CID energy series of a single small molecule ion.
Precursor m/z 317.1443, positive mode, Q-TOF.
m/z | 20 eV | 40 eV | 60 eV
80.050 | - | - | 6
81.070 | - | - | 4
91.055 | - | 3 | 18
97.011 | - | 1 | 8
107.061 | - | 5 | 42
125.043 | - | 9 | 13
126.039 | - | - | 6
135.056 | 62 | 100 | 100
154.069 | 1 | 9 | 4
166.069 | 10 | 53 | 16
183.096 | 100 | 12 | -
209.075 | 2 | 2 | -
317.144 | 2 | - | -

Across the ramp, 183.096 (C9H15N2S+) is the base peak at the low end and 135.056 (C7H7N2O+) at the high end.
By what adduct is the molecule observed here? [M+H]+. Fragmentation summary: 183.096 C9H15N2S+, 166.069 C9H12NS+, 135.056 C7H7N2O+, 125.043 C7H9S+, 107.061 C6H7N2+. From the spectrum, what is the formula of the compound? C16H20N4OS. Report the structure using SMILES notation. Cc1nc2c(s1)CCCC2CNC(=O)Nc1cnccc1C.
